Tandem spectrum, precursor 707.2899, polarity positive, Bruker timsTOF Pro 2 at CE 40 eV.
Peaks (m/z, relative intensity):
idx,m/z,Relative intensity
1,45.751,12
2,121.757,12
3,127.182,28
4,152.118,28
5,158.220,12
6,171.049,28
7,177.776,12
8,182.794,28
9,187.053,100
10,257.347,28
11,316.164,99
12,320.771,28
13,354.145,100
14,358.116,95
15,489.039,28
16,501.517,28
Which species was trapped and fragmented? [2M+H]+. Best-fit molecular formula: C16H23N3O4S. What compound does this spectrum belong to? ethyl 2-(2-cyclopentyl-2-acetamidoacetamido)-4-methyl-1,3-thiazole-5-carboxylate. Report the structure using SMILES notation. CCOC(=O)c1sc(NC(=O)C(NC(C)=O)C2CCCC2)nc1C.
